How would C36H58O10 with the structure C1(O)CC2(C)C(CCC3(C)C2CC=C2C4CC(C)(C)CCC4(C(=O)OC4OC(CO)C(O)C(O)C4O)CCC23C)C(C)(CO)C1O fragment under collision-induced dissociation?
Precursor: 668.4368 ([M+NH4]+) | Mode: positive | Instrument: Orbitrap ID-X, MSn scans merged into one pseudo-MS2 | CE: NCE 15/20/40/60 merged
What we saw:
abundant (above 30% of base peak) at m/z 95.085 [C7H11+], 119.085 [C9H11+], 145.101 [C11H13+], 205.159 [C14H21O+], 407.332 [C29H43O+], 453.337 [C30H45O3+].
less abundant (5-30%) at m/z 105.070 [C8H9+], 121.101 [C9H13+].
